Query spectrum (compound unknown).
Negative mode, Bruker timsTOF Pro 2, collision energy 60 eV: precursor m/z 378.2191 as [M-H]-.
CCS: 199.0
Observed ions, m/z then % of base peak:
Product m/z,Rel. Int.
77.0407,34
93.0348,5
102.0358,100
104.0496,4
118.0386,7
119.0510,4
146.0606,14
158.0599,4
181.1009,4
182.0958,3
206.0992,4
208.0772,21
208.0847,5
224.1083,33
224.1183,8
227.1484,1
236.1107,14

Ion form [M-H]-; neutral M computed as 378.2191 + 1.0073 = 379.2264.
At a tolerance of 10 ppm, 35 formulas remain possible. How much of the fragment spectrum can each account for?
C16H29N9S -0.8 ppm, 86%
C23H29N3O2 +1.1 ppm, 95%
C18H30ClN7 +3.3 ppm, 90%
C19H25N9 +8.1 ppm, 88%
C18H27F2N7 -8.5 ppm, 93%
Evidence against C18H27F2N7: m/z 119.0510 is matched only by C8H7O- from C23H29N3O2.
The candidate C23H29N3O2 wins on explained fragment intensity; error +1.1 ppm, RDBE 11.
Product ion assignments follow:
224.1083 C15H14NO-, loss of C8H14N2O
208.0772 C14H10NO-, loss of C9H18N2O
146.0606 C9H8NO-, loss of C14H20N2O
102.0358 C7H4N-, loss of C16H24N2O2
77.0407 C6H5-, loss of C17H23N3O2
Suggested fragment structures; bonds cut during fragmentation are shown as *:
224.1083 *CC(=O)NC(c1ccccc1)c1ccccc1
208.0772 *C(=O)NC(c1ccccc1)c1ccccc1
Annotation: O=C(CCNC(=O)NC1CCCCC1)NC(c1ccccc1)c1ccccc1, C23H29N3O2
